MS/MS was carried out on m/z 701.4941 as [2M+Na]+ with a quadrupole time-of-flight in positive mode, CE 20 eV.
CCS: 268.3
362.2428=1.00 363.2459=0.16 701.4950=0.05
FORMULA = C18H33N3O3
PRECURSOR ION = C36H66N6NaO6+
